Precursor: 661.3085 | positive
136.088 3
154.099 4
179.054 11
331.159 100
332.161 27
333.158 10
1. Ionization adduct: [2M+H]+
2. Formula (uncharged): C17H22N4OS
3. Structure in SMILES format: Cc1nnc2n1CC(NC(=O)c1cc3c(s1)CCCCC3)CC2
4. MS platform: Bruker timsTOF Pro 2
5. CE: 20/40/60 eV combined
6. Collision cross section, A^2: 276.3
